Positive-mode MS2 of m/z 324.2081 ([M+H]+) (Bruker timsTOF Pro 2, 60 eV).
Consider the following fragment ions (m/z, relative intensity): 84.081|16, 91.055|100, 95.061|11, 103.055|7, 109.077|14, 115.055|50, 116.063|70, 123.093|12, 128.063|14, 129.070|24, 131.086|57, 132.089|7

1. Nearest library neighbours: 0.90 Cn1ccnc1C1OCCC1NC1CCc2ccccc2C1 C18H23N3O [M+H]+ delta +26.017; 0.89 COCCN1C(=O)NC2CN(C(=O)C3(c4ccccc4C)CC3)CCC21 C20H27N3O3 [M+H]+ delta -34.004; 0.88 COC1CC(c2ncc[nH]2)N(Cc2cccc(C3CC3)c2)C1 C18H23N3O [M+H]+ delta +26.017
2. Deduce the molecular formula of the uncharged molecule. C20H25N3O
3. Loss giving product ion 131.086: C10H15N3O
4. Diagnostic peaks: 91.055 = benzyl/tropylium; 84.081 = tetrahydropyridinium (piperidine type)
5. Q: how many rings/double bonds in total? 10
6. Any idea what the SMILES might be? N1(C(=O)Cc2cccc(C3CC3)c2)CCC(c2ccnn2C)CC1
